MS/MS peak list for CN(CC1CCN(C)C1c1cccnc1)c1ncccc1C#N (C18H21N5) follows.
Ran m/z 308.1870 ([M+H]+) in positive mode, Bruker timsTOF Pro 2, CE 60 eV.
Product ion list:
146.0718 100 C8H8N3+
130.0654 17 C9H8N+
129.0455 16 C8H5N2+
120.0561 36 C6H6N3+
119.0608 45 C7H7N2+
118.0553 18
117.0581 19 C8H7N+
117.0453 15 C7H5N2+
105.0452 92 C6H5N2+
103.0295 53 C6H3N2+
96.0812 44 C6H10N+
93.0449 7
92.0499 18 C6H6N+
80.0494 13 C5H6N+
78.0340 51 C5H4N+
76.0182 9 C5H2N+
